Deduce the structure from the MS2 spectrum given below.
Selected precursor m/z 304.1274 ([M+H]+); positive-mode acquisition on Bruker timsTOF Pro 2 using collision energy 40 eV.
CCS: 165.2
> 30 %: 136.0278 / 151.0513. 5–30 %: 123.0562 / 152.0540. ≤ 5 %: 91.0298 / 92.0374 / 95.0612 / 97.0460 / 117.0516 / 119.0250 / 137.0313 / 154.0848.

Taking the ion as [M+H]+, the neutral mass is 304.1274 - 1.0073 = 303.1201 Da.
Accurate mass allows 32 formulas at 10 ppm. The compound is C13H16F3N3O2 (+2.2 ppm, 6 rings plus double bonds).
Going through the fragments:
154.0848 C6H11F3N+, loss of C7H6N2O2
151.0513 C7H7N2O2+, loss of C6H10F3N
Possible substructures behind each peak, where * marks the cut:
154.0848 *N1CCCC(C(F)(F)F)C1
151.0513 *C(=O)Nc1cccnc1OC
Annotation: COc1ncccc1NC(=O)N1CCCC(C(F)(F)F)C1, C13H16F3N3O2
